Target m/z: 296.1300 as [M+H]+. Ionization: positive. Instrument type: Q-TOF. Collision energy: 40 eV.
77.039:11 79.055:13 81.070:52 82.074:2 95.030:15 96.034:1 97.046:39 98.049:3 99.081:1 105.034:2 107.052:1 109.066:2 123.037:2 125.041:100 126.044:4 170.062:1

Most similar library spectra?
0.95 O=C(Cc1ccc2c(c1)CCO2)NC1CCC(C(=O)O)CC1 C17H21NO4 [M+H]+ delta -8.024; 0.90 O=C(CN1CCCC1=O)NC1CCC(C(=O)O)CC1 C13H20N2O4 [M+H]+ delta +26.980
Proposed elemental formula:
C15H18FNO4
What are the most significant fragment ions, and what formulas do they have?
125.041 C7H6FO+; 97.046 C6H6F+; 95.030 C6H4F+; 81.070 C6H9+; 77.039 C6H5+
Peaks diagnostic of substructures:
77.039 = phenyl
Substructures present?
carboxylic acid; amide; benzene ring; aryl fluoride
Output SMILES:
OC(=O)C1CCC(NC(=O)COc2ccccc2F)CC1
